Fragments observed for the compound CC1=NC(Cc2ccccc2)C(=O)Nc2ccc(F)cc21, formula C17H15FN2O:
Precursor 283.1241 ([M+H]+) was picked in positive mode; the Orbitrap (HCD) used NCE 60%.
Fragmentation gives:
> 30 % at m/z 91.054 [C7H7+]	103.054 [C8H7+]	134.040 [C8H5FN+]	148.055 [C9H7FN+]	149.063 [C9H8FN+]	163.066 [C9H8FN2+]	179.061 [C9H8FN2O+].
5–30 % at m/z 109.045 [C7H6F+]	131.049 [C9H7O+]	136.055 [C8H7FN+]	146.040 [C9H5FN+]	152.050 [C8H7FNO+]	160.055 [C10H7FN+]	161.051 [C9H6FN2+]	162.035 [C9H5FNO+]	164.050 [C9H7FNO+]	164.074 [C9H9FN2+]	165.058 [C9H8FNO+]	238.103 [C16H13FN+]	250.090 [C16H11FN2+].
